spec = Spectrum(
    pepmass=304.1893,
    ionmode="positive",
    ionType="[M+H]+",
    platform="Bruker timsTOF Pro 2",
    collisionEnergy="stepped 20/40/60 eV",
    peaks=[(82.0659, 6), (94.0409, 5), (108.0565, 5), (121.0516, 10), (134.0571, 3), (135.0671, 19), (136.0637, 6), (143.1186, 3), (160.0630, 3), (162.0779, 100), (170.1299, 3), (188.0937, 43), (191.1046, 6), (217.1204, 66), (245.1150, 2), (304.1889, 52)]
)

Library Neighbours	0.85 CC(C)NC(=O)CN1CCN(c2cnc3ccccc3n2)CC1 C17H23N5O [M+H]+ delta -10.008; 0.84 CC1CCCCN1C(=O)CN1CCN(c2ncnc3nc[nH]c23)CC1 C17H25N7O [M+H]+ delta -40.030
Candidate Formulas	C13H25F4NO2 (-0.4 ppm), C8H23F2N7O3 (-3.4 ppm), C16H24F3NO (+3.4 ppm), C14H21N7O (+4.2 ppm); 15 CHNOPSFCl formulas within 10 ppm
Formula	C14H21N7O
Fragments	217.1204 C10H13N6+, 191.1046 C8H11N6+, 188.0937 C9H10N5+, 162.0779 C7H8N5+, 160.0630 C7H6N5+, 136.0637 C5H6N5+, 121.0516 C5H5N4+, 82.0659 C5H8N+
Smiles	C1CN(c2nccn3cnnc23)CCN1CC(=O)NC(C)C
